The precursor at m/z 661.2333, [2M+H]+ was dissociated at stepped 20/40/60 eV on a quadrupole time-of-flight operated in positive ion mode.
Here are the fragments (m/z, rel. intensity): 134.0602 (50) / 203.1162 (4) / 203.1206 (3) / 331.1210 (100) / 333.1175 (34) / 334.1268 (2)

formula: C18H19ClN2O2
fragments: 331.1210 C18H20ClN2O2+; 203.1162 C12H15N2O+; 134.0602 C8H8NO+
rdbe: 10
name: 1-{4-[3-(2-chlorophenoxy)pyrrolidine-1-carbonyl]phenyl}methanamine
smiles: NCc1ccc(C(=O)N2CCC(Oc3ccccc3Cl)C2)cc1
